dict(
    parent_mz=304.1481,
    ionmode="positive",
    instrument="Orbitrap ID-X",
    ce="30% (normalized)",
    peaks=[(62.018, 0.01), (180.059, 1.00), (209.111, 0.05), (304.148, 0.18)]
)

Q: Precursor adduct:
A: [M+H]+
Q: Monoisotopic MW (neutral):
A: 303.1405
Q: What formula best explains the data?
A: C16H21N3OS
Q: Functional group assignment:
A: amide; pyridine; thiazole
Q: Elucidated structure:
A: Cc1cc(C)c2sc(NC(=O)CCC3CCCC3)nc2n1
